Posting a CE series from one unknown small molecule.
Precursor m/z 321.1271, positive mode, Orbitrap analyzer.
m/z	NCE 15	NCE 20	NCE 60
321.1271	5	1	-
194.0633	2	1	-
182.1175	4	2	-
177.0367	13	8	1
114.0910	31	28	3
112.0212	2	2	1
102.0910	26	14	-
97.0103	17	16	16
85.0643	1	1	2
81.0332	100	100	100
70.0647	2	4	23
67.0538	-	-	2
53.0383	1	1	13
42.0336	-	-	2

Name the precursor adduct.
[M+H]+
Neutral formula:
C16H20N2O3S
Connectivity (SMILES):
O=C(NCc1cccs1)N(Cc1ccco1)C1CCOCC1
